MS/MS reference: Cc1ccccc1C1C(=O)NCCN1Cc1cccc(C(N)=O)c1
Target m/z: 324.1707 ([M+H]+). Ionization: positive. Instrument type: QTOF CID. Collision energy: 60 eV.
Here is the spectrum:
Product m/z | 134.0605 | 106.0655 | 79.0550 | 77.0393 | 105.0705 | 91.0548 | 103.0550 | 116.0498 | 130.0651 | 78.0347 | 92.0508 | 178.0785 | 117.0572 | 165.0697 | 105.0577 | 104.0525
Abundance | 999 | 684 | 362 | 343 | 261 | 163 | 136 | 94 | 77 | 69 | 69 | 67 | 63 | 53 | 49 | 45
CCS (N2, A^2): 179.7
